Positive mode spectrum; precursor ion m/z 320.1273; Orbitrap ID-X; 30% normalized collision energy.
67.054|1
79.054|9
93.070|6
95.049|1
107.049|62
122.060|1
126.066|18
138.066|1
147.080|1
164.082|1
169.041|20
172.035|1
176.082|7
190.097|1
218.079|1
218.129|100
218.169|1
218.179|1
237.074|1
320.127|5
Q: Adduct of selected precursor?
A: [M+H]+
Q: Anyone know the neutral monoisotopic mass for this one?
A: 319.1200
Q: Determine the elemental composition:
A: C15H18ClN5O
Q: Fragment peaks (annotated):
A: 218.129 C12H16N3O+; 176.082 C9H10N3O+; 126.066 C5H8N3O+; 93.070 C7H9+; 79.054 C6H7+
Q: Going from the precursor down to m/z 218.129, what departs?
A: C3H3ClN2
